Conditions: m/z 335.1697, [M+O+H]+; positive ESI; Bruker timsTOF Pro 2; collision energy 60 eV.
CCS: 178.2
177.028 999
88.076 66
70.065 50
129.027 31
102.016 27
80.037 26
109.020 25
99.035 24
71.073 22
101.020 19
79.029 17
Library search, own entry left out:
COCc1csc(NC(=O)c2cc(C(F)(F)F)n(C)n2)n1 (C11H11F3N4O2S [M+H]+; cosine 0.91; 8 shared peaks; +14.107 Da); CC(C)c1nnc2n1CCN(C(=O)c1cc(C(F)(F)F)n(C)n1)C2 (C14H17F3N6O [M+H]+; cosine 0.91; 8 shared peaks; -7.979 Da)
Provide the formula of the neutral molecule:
C14H21F3N4O
Name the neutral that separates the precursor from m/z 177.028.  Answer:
C8H18N2O
Structure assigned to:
1-methyl-N-[2-methyl-2-(pyrrolidin-1-yl)propyl]-3-(trifluoromethyl)-1H-pyrazole-5-carboxamide
Please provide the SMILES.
Cn1nc(C(F)(F)F)cc1C(=O)NCC(C)(C)N1CCCC1
